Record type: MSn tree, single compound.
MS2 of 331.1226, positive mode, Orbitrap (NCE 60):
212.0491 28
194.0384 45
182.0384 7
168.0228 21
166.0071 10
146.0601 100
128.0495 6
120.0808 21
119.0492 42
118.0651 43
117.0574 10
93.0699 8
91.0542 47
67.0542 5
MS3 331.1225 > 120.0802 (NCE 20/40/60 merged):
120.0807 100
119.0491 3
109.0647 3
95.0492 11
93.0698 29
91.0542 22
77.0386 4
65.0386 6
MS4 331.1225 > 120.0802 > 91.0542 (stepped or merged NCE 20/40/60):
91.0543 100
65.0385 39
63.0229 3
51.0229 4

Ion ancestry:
C16H19N4O2S+ -(C8H9N3O2S)-> C8H10N+ -(CH3N)-> C7H7+
{"adduct": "[M+H]+", "formula": "C16H18N4O2S", "smiles": "C1(c2nnc(NC(=O)N3Cc4ccccc4C3)s2)CCOCC1"}
